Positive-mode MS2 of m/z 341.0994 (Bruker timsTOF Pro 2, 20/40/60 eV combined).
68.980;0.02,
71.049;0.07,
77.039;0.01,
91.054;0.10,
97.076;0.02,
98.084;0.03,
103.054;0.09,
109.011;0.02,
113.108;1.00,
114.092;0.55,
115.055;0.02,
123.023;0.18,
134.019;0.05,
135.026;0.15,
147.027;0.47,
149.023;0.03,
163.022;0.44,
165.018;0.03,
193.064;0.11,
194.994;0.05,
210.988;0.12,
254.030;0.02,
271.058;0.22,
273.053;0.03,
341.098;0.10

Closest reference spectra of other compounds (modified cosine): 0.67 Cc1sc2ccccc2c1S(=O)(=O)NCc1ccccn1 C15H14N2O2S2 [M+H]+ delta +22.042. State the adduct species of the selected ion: [M+H]+. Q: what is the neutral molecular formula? C15H20N2O3S2. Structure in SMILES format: Cc1sc2ccccc2c1S(=O)(=O)NCCNC(=O)C(C)C.
